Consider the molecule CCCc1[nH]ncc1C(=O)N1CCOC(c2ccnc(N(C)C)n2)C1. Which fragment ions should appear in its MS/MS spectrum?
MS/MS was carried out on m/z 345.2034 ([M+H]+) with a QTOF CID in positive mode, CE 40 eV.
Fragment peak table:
above 30% of base peak: m/z 137.072 [C7H9N2O+]
5-30%: m/z 109.040 [C5H5N2O+]	119.061 [C7H7N2+]	138.103 [C7H12N3+]	154.098 [C7H12N3O+]	166.098 [C8H12N3O+]	180.113 [C9H14N3O+]	209.140 [C10H17N4O+]
below 5%: m/z 81.045 [C4H5N2+]	92.050 [C6H6N+]	109.077 [C6H9N2+]	124.087 [C6H10N3+]	136.088 [C7H10N3+]	139.084
